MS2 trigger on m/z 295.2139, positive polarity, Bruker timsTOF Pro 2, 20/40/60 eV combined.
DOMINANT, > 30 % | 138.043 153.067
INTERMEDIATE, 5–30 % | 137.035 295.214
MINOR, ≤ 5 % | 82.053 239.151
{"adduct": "[M+H]+", "formula": "C15H26N4O2", "smiles": "COc1c(C(=O)N2CCN(C(C)(C)C)CC2)c(C)nn1C", "name": "1-tert-butyl-4-(5-methoxy-1,3-dimethyl-1H-pyrazole-4-carbonyl)piperazine"}
